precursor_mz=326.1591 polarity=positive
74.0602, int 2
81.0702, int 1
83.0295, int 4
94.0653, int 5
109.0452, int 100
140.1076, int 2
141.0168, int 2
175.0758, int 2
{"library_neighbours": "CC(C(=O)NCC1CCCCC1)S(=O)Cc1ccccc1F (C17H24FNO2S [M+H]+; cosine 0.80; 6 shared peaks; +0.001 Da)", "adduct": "[M+H]+", "neutral_mass": "325.1512", "formula": "C17H24FNO2S", "diagnostic_ions": "109.0452 = fluorobenzyl", "smiles": "CC(C(=O)NCC1CCCCC1)S(=O)Cc1ccc(F)cc1", "instrument": "Bruker timsTOF Pro 2", "collision_energy": "40 eV", "ccs": "176.8"}
